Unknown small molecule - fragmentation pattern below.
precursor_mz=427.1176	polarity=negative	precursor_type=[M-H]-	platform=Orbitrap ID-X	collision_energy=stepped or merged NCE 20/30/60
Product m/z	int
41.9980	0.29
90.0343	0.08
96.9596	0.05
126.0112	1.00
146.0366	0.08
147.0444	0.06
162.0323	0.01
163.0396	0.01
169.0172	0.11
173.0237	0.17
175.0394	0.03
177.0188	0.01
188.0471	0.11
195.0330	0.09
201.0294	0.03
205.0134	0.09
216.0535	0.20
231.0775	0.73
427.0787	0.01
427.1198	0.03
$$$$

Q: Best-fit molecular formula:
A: C21H21ClN4O4
Q: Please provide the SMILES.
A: COc1ccc(-c2ccc(=O)n(CCNC(=O)Nc3ccccc3Cl)n2)cc1OC
